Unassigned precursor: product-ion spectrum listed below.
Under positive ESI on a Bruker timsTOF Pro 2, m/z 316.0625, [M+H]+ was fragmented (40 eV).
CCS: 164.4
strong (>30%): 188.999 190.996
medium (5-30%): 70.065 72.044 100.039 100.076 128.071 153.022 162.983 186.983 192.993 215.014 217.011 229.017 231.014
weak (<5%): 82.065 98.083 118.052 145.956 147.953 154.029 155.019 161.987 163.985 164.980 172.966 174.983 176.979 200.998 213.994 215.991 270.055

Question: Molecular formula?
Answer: C13H15Cl2N3O2
Question: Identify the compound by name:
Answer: 3-[4-(3,5-dichloropyridin-2-yl)piperazin-1-yl]oxolan-2-one
Question: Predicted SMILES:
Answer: O=C1OCCC1N1CCN(c2ncc(Cl)cc2Cl)CC1
